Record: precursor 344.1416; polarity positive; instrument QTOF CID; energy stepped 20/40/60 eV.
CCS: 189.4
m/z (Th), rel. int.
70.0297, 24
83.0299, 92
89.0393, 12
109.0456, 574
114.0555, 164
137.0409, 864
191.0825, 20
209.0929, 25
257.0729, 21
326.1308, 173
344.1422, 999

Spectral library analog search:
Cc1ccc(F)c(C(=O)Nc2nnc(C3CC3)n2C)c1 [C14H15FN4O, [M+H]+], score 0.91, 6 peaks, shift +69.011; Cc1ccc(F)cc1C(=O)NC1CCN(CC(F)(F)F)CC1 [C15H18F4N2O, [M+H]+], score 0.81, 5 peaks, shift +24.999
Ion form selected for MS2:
[M+H]+
Enter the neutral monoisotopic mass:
343.1332
What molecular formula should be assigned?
C18H18FN3O3
Peak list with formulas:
326.1308 C18H17FN3O2+; 137.0409 C8H6FO+; 114.0555 C5H8NO2+; 109.0456 C7H6F+
Neutral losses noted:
H2O (water) to 326.1308
Diagnostic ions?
109.0456 = fluorobenzyl
List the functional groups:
amide; benzene ring; pyridine; morpholine; aryl fluoride
SMILES:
Cc1ccc(C(=O)Nc2ccc(C(=O)N3CCOCC3)cn2)cc1F
What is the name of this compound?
3-fluoro-4-methyl-N-[5-(morpholine-4-carbonyl)pyridin-2-yl]benzamide
